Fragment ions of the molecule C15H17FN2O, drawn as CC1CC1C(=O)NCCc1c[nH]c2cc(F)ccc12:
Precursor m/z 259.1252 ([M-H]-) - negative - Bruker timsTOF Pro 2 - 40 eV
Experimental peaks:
small peaks (up to 5%) | 259.123 [C15H16FN2O-]
mid-size peaks (5 to 30%) | 147.047 [C9H6FN-] 148.055 [C9H7FN-]
big peaks (over 30%) | 98.060 [C5H8NO-]
CCS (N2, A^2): 173.6
